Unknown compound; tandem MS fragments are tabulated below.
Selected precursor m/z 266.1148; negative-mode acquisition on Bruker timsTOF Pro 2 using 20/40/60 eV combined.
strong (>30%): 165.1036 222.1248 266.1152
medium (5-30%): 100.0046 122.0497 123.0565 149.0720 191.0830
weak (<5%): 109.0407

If [M-H]- is correct, the neutral compound is 266.1148 + 1.0073 = 267.1221 Da.
Within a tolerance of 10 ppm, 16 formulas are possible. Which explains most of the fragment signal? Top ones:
C12H17N3O4 +0.6 ppm, 100%
C9H18FN3O5 -3.6 ppm, 57%
C7H18ClN7O2 +3.8 ppm, 89%
C10H14FN7O -8.6 ppm, 54%
Record: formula C12H17N3O4; mass accuracy +0.6 ppm; RDBE 6; chosen by fragment support.
Given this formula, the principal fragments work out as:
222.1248 C11H16N3O2-, loss of carbon dioxide (CO2)
191.0830 C10H11N2O2-, loss of glycine (C2H5NO2)
165.1036 C9H13N2O-, loss of C3H3NO3
149.0720 C8H9N2O-, loss of C4H7NO3
100.0046 C3H2NO3-, loss of C9H14N2O
The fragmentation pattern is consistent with C(=O)(NCC(=O)O)c1c(C)nc(C(C)(C)C)[nH]c1=O, formula C12H17N3O4.
Caveat: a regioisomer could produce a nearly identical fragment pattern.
